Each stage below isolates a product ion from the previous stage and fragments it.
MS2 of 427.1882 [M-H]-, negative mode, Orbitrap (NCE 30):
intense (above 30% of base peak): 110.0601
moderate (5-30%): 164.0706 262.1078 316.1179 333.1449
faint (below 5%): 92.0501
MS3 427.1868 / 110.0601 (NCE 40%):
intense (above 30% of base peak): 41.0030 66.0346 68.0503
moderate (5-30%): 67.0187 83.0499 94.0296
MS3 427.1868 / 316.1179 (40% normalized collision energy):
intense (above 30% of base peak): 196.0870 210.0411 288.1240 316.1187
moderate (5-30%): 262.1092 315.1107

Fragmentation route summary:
C24H23N6O2-, minus C6H9NO gives C18H14N5O-
{"formula": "C24H24N6O2", "smiles": "Cc1ccc(CNC(=O)CCc2nnc3c4cc(-c5ccc(C)c(C)c5)nn4ccn23)o1"}
